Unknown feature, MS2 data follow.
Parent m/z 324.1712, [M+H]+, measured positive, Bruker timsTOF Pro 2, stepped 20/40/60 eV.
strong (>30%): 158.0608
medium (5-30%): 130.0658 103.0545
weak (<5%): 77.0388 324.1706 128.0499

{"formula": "C19H21N3O2", "name": "N-(2-methoxyethyl)-1-methyl-N-[(pyridin-2-yl)methyl]-1H-indole-3-carboxamide", "smiles": "O(C)CCN(Cc1ccccn1)C(=O)c1cn(C)c2ccccc12"}
